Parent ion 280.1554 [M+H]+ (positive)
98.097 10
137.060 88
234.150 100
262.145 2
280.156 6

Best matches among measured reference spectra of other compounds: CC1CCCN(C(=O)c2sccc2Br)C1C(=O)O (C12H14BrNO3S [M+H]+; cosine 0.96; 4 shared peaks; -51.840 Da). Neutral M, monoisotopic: 279.1471. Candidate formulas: C15H21NO4 (+3.8 ppm), C10H22ClN5O2 (+6.9 ppm), C16H22FNS (+8.7 ppm), C10H19F2N5O2 (-9.2 ppm); 15 CHNOPSFCl formulas within 10 ppm. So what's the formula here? C15H21NO4. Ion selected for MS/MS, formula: C15H22NO4+. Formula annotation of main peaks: 234.150 C14H20NO2+, 137.060 C8H9O2+, 98.097 C6H12N+. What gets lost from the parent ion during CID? CH2O2 (formic acid (or H2O + CO)) to 234.150. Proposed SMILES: CCc1oc(C(=O)NC2(C(=O)O)CCCCC2)cc1C. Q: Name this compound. 1-(5-ethyl-4-methylfuran-2-amido)cyclohexane-1-carboxylic acid. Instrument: Bruker timsTOF Pro 2. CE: 20 eV. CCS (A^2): 164.2.
